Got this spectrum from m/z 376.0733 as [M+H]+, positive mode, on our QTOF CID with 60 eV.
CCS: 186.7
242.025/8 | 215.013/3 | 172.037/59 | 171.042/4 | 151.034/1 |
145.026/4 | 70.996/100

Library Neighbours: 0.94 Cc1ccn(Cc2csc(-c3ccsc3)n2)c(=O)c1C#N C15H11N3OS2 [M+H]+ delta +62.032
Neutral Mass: 375.0653
Candidate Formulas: C18H12F3N3OS (+1.9 ppm), C19H15ClFNO4 (-3.6 ppm), C12H17ClF3N3O3S (+7.7 ppm); 153 CHNOPSFCl formulas within 10 ppm
Formula: C18H12F3N3OS
Fragments: 242.025 C11H7F3NS+; 145.026 C7H4F3+
Smiles: c1(Cn2ccc(C)c(C#N)c2=O)csc(-c2ccc(C(F)(F)F)cc2)n1
